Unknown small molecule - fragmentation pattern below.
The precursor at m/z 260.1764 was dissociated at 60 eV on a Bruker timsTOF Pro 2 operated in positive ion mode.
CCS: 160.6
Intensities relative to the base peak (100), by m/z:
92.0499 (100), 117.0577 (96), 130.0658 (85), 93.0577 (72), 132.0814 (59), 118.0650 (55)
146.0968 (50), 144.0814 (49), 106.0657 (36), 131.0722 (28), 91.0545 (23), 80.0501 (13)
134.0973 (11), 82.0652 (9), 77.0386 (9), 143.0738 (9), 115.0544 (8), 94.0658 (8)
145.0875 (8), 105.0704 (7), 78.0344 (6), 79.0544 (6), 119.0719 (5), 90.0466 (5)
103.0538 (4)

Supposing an [M+H]+ ion, M works out to 260.1764 - 1.0073 = 259.1691 Da.
Exam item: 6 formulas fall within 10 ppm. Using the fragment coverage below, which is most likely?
C12H22FN3O2 -1.9 ppm, 15%
C15H21N3O +2.6 ppm, 95%
C8H18FN9 +8.5 ppm, 87%
Best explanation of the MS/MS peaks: C15H21N3O (+2.6 ppm, RDBE 7).
Annotated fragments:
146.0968 C10H12N+, loss of C5H10N2O
144.0814 C10H10N+, loss of C5H12N2O
132.0814 C9H10N+, loss of C6H12N2O
130.0658 C9H8N+, loss of C6H14N2O
118.0650 C8H8N+, loss of C7H14N2O
117.0577 C8H7N+, loss of C7H15N2O
106.0657 C7H8N+, loss of C8H14N2O
93.0577 C6H7N+, loss of C9H15N2O
92.0499 C6H6N+, loss of C9H16N2O
Identification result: N-(prop-2-en-1-yl)-4-[(pyridin-3-yl)methyl]piperidine-1-carboxamide (C15H21N3O) with SMILES C=CCNC(=O)N1CCC(Cc2cccnc2)CC1.
